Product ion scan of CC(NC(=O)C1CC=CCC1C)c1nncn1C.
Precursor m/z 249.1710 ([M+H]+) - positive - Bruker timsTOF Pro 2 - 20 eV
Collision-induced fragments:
large, 30-100%	84.0563; 127.0985; 249.1721
medium, 5-30%	95.0863; 110.0719
Ion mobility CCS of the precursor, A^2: 160.2
